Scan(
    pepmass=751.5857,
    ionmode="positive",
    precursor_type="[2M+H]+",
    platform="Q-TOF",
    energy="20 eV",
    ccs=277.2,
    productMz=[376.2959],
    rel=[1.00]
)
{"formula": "C22H37N3O2", "fragments": "376.2959 C22H38N3O2+", "rdbe": "6"}
